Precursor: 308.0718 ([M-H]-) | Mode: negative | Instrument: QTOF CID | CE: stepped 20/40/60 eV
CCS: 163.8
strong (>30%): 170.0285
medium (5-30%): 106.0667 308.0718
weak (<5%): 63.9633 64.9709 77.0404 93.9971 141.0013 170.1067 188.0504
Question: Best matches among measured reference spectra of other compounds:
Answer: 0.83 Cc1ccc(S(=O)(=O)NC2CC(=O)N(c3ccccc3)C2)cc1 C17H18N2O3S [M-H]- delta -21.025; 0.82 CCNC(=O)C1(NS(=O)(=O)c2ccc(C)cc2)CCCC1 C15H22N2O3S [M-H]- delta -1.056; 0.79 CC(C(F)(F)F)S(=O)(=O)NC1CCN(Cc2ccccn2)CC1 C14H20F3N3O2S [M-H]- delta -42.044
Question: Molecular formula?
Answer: C13H15N3O4S
Question: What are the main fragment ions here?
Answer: 170.0285 C7H8NO2S-; 141.0013 C6H5O2S-; 64.9709 HO2S-
Question: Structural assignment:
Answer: CN(Cc1cnn(C)c1)S(=O)(=O)c1cccc(C(=O)O)c1
